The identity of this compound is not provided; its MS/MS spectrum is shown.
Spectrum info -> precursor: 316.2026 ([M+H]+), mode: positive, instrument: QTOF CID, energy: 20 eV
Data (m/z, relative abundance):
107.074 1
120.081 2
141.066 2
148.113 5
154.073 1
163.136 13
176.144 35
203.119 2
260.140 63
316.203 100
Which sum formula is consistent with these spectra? C18H25N3O2
Annotated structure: CN(Cc1cc(=O)n(C)c(=O)n1C)c1ccc(C(C)(C)C)cc1
Compound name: 6-{[(4-tert-butylphenyl)(methyl)amino]methyl}-1,3-dimethyl-1,2,3,4-tetrahydropyrimidine-2,4-dione
